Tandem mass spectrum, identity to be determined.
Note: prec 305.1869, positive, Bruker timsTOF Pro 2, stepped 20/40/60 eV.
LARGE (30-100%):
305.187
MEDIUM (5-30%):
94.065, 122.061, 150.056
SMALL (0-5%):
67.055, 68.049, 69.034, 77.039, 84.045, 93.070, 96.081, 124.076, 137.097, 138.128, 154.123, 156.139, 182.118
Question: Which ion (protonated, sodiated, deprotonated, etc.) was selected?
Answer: [M+H]+
Question: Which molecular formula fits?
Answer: C17H24N2O3
Question: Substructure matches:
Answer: amide, piperidine
Question: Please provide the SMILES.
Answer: C1CCCC2(CCCN(C(=O)c3oc(C4CC4)nc3C)C2)O1
